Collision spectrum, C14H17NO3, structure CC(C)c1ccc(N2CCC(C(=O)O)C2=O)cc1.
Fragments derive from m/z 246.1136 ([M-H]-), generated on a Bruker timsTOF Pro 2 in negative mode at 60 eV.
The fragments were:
118.0662 100
119.0866 9
134.0990 24
142.0664 77
143.0839 7
156.0815 41
158.0978 28
168.0812 19
170.0717 4
186.0919 18
Collision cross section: 163.0
